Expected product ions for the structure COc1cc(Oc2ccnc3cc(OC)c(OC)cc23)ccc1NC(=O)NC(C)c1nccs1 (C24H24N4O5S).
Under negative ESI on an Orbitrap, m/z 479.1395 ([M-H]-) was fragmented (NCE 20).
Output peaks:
- 83.9908 (5) = C3H2NS-
- 153.0122 (18) = C6H5N2OS-
- 310.0946 (62) = C17H14N2O4-
- 325.1180 (100) = C18H17N2O4-
- 479.1384 (10) = C24H23N4O5S-
